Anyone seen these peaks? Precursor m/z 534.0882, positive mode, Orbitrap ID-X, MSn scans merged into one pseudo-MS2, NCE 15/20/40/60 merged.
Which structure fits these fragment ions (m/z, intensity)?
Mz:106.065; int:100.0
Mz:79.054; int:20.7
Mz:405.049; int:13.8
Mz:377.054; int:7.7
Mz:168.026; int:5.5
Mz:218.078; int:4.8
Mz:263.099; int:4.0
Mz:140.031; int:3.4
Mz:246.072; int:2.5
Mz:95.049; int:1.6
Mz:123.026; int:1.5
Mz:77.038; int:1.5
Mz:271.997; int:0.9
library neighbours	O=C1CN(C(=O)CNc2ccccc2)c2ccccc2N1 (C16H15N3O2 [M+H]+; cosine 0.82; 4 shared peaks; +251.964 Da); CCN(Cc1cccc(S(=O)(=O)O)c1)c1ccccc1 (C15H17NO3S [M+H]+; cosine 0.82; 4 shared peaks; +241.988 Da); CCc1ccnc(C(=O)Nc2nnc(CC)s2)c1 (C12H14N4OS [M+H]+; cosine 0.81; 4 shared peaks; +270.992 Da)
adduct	[M+H]+
formula	C23H15F8N3OS
fragments	405.049 C17H11F6N2OS+, 377.054 C16H11F6N2S+, 263.099 C14H13F2N2O+, 218.078 C13H10F2N+, 168.026 C8H4F2NO+, 140.031 C7H4F2N+, 106.065 C7H8N+, 79.054 C6H7+
rdbe	14
